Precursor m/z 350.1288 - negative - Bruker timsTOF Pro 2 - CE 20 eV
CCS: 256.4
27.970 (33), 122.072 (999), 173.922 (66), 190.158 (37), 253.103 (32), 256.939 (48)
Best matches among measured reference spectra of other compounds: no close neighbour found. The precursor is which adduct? [M+HCOO]-. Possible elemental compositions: C14H19N5OS (-1.4 ppm), C9H19F4N5S (+2.8 ppm), C13H23NO5S (+3.0 ppm), C15H20N3O2P (+4.2 ppm), C11H17F6N3 (-6.8 ppm); 28 CHNOPSFCl formulas within 10 ppm. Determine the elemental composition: C14H19N5OS. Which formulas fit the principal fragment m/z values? 122.072 C6H8N3-. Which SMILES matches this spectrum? CCc1ncc(NC(=O)NC(C)(C)c2ncc(C)s2)cn1.
